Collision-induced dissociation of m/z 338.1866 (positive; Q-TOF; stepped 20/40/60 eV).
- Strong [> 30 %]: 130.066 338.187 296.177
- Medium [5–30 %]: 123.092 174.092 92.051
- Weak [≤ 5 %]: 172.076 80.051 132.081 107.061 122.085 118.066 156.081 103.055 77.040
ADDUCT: [M+H]+
NEUTRAL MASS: 337.1790
PRECURSOR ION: C20H24N3O2+
FRAGMENTS: 296.177 C18H22N3O+; 130.066 C9H8N+; 123.092 C7H11N2+
NEUTRAL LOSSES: C2H2O (ketene) to 296.177
FORMULA: C20H23N3O2
RDBE: 11
GROUPS: amide; benzene ring; pyridine
SMILES: CC(=O)N1CC(CCC(=O)N(C)Cc2ccncc2)c2ccccc21
